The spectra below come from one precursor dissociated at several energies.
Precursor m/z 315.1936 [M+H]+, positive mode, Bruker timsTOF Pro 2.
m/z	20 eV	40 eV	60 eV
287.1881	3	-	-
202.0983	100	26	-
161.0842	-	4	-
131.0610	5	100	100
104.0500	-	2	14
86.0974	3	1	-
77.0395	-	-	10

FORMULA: C16H22N6O
NAME: N-{2-[cyclopropyl(ethyl)amino]ethyl}-2-[4-(1H-1,2,3,4-tetrazol-1-yl)phenyl]acetamide
SMILES: CCN(CCNC(=O)Cc1ccc(-n2cnnn2)cc1)C1CC1
